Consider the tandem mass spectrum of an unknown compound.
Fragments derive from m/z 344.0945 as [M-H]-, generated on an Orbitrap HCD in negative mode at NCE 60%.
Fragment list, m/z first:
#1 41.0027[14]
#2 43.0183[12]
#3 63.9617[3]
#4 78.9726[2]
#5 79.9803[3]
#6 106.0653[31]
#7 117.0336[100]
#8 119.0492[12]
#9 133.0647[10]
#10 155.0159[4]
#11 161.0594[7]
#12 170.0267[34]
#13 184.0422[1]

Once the [M-H]- adduct is accounted for, M = 344.0945 + 1.0073 = 345.1018 Da.
Entry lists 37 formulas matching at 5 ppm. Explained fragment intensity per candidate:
C11H16FN7O3S -0.5 ppm, 100%
C12H20N5O3PS -1.9 ppm, 100%
C16H18F3NO2S +2.2 ppm, 100%
C14H15N7O2S +2.8 ppm, 100%
C18H19NO4S -4.9 ppm, 100%
Coverage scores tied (C18H19NO4S, C14H15N7O2S); formula set to C18H19NO4S (-4.9 ppm, RDBE 10).
Formulas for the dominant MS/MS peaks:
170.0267 C7H8NO2S-, loss of C11H10O2
161.0594 C10H9O2-, loss of C8H9NO2S
155.0159 C7H7O2S-, loss of C11H11NO2
133.0647 C9H9O-, loss of C9H9NO3S
119.0492 C8H7O-, loss of C10H11NO3S
117.0336 C8H5O-, loss of C10H13NO3S
63.9617 O2S-, loss of C18H18NO2
43.0183 C2H3O-, loss of C16H15NO3S
41.0027 C2HO-, loss of C16H17NO3S
Fragment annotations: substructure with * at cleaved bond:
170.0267 *NS(=O)(=O)c1cccc(C)c1
161.0594 *CC(O)c1cc2ccccc2o1
155.0159 *S(=O)(=O)c1cccc(C)c1
133.0647 *C(*)c1cc2ccccc2o1
Record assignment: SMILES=O=S(=O)(NCCC(O)c1cc2ccccc2o1)c1cccc(C)c1; formula=C18H19NO4S
